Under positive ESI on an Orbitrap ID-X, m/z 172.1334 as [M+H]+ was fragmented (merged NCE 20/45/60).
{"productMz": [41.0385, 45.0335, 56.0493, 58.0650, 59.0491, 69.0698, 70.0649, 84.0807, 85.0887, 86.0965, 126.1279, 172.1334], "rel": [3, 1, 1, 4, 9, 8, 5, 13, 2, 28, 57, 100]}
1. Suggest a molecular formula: C9H17NO2
2. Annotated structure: CC(C)(C(=O)O)N1CCCCC1
